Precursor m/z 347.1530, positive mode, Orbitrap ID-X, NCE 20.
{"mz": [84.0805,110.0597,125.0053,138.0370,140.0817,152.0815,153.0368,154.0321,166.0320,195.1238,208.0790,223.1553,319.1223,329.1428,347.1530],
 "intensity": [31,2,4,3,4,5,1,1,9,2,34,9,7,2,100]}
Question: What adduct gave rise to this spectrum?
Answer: [M+H]+
Question: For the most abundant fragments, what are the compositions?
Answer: 223.1553 C11H19N4O+, 208.0790 C11H14NOS+, 84.0805 C5H10N+
Question: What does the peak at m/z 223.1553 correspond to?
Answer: C11H19N4O+
Question: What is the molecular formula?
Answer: C17H22N4O2S
Question: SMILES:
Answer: CCOc1nccnc1NC1CCN(C(=O)Cc2cccs2)CC1
Question: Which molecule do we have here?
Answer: 1-{4-[(3-ETHOXYPYRAZIN-2-YL)AMINO]PIPERIDIN-1-YL}-2-(THIOPHEN-2-YL)ETHAN-1-ONE
